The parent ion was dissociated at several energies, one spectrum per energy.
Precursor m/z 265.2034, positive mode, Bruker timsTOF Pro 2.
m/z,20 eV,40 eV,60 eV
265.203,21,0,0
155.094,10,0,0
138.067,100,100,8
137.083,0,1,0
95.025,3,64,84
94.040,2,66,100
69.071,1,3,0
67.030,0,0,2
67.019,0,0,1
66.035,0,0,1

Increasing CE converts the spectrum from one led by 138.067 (C6H8N3O+) to one led by 94.040 (C4H4N3+).
Adduct: [M+H]+
Formula: C14H24N4O
Smiles: C(CCC)(NCCNC(=O)c1ccn[nH]1)C1CCC1
Name: N-{2-[(1-cyclobutylbutyl)amino]ethyl}-1H-pyrazole-5-carboxamide
